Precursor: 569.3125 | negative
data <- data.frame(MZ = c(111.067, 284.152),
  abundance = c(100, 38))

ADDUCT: [2M-H]-
FORMULA: C15H19N5O
FRAGMENTS: 284.152 C15H18N5O-, 111.067 C4H7N4-
SMILES: Cc1n[nH]c(CNC(=O)NCC2CC2c2ccccc2)n1
NAME: 1-[(3-methyl-1H-1,2,4-triazol-5-yl)methyl]-3-{[(1S,2S)-2-phenylcyclopropyl]methyl}urea
INSTRUMENT: Bruker timsTOF Pro 2
COLLISION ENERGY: 40 eV
CCS: 243.2
